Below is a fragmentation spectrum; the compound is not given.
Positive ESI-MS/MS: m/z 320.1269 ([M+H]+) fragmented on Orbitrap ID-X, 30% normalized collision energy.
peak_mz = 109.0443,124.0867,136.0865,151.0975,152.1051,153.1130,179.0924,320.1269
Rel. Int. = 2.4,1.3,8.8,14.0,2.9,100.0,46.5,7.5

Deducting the [M+H]+ adduct from the precursor gives 320.1269 - 1.0073 = 319.1196 Da.
Taking C15H18ClN5O from the 26 candidates at 5 ppm (-1.1 ppm error, RDBE 9).
Consistent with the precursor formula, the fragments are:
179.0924 C8H11N4O+, loss of C7H8ClN
153.1130 C7H13N4+, loss of C8H6ClNO
151.0975 C7H11N4+, loss of C8H8ClNO
136.0865 C7H10N3+, loss of C8H9ClN2O
Bond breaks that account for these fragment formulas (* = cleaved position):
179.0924 *C(=O)NCc1ccnc(N(C)C)n1
153.1130 *NCc1ccnc(N(C)C)n1
151.0975 *NCc1ccnc(N(C)C)n1
136.0865 *Cc1ccnc(N(C)C)n1
So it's Cc1ccc(NC(=O)NCc2ccnc(N(C)C)n2)cc1Cl, which fits C15H18ClN5O.
